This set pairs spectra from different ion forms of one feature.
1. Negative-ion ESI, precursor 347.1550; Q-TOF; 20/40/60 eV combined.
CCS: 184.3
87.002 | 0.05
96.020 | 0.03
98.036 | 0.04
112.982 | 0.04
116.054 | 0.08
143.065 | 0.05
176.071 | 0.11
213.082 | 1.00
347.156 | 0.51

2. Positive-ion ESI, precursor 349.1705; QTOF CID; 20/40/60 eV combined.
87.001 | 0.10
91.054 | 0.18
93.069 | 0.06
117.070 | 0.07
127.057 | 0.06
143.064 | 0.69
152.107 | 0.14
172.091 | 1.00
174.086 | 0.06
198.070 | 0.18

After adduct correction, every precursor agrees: 348.1623 from 347.1550 as [M-H]-; 348.1632 from 349.1705 as [M+H]+.
1. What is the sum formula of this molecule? C17H24N4O2S
2. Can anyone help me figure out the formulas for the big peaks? from the [M+H]+ precursor, 198.070 C8H12N3OS+, 172.091 C7H14N3S+, 152.107 C9H14NO+, 143.064 C6H11N2S+, 91.054 C7H7+
3. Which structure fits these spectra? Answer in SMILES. CC(C)(C)c1nnc(CNC(=O)NC(CO)Cc2ccccc2)s1
